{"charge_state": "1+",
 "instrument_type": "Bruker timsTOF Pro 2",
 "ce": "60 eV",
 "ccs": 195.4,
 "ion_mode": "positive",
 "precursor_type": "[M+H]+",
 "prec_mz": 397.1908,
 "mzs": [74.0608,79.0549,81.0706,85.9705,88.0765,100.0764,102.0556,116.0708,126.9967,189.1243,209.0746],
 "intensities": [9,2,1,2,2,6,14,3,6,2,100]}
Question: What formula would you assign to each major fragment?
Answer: 209.0746 C10H13N2OS+, 126.9967 C4H3N2OS+, 102.0556 C4H8NO2+, 100.0764 C5H10NO+, 74.0608 C3H8NO+
Question: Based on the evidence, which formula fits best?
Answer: C18H28N4O4S
Question: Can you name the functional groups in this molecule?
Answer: carboxylic acid; tertiary amine; urea; morpholine; thiazole
Question: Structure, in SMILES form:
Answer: CN(CC(=O)O)CC1CN(C(=O)Nc2ncc(C3CCCCC3)s2)CCO1
